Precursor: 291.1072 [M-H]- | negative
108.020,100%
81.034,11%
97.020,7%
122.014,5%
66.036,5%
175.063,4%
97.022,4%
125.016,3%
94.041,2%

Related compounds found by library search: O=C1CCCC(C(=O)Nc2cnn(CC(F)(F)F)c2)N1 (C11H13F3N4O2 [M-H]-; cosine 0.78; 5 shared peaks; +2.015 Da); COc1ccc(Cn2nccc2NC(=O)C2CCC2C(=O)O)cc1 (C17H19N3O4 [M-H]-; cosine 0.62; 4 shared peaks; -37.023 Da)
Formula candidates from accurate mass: C11H15F3N4O2 (-0.8 ppm), C10H19F3O6 (+3.8 ppm), C12H20O8 (-4.6 ppm), C14H22F2S2 (+4.7 ppm), C7H11F3N10 (+8.4 ppm); 30 CHNOPSFCl formulas within 10 ppm
Elemental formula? C11H15F3N4O2
Report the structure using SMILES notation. CC1OCCNC1C(=O)Nc1cnn(CC(F)(F)F)c1
Give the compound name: (2R,3S)-2-methyl-N-[1-(2,2,2-trifluoroethyl)-1H-pyrazol-4-yl]morpholine-3-carboxamide
Which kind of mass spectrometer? Bruker timsTOF Pro 2
CE: 60 eV
CCS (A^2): 165.5
